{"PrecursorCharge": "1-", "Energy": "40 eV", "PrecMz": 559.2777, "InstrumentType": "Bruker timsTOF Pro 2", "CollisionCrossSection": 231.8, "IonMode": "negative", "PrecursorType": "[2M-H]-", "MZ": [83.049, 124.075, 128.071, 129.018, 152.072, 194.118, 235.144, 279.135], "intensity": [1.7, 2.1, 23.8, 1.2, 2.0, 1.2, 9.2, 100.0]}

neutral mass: 280.1423
formula: C14H20N2O4
groups: carboxylic acid, amide
smiles: Cc1noc(C)c1C(C)C(=O)NC(C)(C(=O)O)C1CC1
